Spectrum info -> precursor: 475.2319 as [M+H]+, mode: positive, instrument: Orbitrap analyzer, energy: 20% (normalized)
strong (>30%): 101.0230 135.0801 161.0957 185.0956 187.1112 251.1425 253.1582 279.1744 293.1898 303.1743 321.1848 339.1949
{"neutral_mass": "474.2254", "precursor_ion": "C26H35O8+", "fragments": "339.1949 C22H27O3+, 321.1848 C22H25O2+, 303.1743 C22H23O+, 253.1582 C18H21O+, 251.1425 C18H19O+, 185.0956 C13H13O+, 161.0957 C11H13O+, 135.0801 C9H11O+", "formula": "C26H34O8", "rdbe": "10", "class": "Steroids and steroid derivatives / Pregnane steroids", "groups": "carboxylic acid, ester, ketone, alcohol, steroid-type tetracycle", "name": "Methylprednisolone hemisuccinate", "smiles": "CC1CC2C(C(O)CC3(C)C2CCC3(O)C(=O)COC(=O)CCC(=O)O)C2(C)C=CC(=O)C=C12"}
